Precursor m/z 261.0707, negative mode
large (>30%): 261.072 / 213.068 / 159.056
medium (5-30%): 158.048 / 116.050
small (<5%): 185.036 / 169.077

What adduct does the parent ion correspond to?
[M-H]-
What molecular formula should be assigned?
C13H14N2O2S
What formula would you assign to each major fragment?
213.068 C12H9N2O2-; 159.056 C9H7N2O-; 158.048 C9H6N2O-
Identify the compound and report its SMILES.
CSCCC(=O)Nc1nc(-c2ccccc2)co1
MS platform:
Bruker timsTOF Pro 2
Which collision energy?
20/40/60 eV combined
CCS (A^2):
165.2
